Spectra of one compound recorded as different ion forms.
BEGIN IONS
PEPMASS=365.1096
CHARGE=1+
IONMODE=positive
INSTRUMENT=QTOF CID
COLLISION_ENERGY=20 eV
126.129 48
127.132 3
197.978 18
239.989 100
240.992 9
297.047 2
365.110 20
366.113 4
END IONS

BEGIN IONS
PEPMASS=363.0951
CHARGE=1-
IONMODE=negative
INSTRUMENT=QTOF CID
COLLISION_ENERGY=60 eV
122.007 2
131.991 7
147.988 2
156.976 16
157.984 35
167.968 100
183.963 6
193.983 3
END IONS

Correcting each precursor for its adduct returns 364.1023 from 365.1096 as [M+H]+, 364.1024 from 363.0951 as [M-H]-.
{"formula": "C18H21ClN2O2S", "fragments": "from the [M-H]- precursor, 183.963 C7H3ClNOS-; 167.968 C7H3ClNS-; 157.984 C6H5ClNS-; 156.976 C9HOS-; 131.991 C7H2NS-", "smiles": "C1(=O)Nc2cc(Cl)ccc2SC1CC(=O)N(C1CCCC1)C1CC1", "name": "2-(6-chloro-3-oxo-3,4-dihydro-2H-1,4-benzothiazin-2-yl)-N-cyclopentyl-N-cyclopropylacetamide"}
